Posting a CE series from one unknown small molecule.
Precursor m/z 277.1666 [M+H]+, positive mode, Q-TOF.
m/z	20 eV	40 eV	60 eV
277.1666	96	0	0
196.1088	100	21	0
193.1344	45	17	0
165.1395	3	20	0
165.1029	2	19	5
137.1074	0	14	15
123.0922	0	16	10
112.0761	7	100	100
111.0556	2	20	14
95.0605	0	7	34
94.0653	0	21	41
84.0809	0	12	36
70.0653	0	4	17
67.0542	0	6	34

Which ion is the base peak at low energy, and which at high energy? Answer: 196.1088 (C9H14N3O2+) and 112.0761 (C6H10NO+), respectively.
FRAGMENTS	196.1088 C9H14N3O2+, 193.1344 C11H17N2O+, 165.1395 C10H17N2+, 165.1029 C9H13N2O+, 137.1074 C8H13N2+, 123.0922 C7H11N2+, 112.0761 C6H10NO+, 111.0556 C5H7N2O+
FORMULA	C14H20N4O2
SMILES	Cc1nnc(C2CN(CC3(C#N)CCC3)CC(C)O2)o1
